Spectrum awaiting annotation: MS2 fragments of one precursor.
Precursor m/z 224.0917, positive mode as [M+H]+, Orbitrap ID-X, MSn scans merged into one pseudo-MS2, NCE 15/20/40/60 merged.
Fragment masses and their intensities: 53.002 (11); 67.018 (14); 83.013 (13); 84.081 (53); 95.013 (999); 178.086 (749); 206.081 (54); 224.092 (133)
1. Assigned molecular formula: C11H13NO4
2. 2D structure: O=C(O)C1CCCCN1C(=O)c1ccco1
3. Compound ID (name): 1-(furan-2-carbonyl)piperidine-2-carboxylic acid
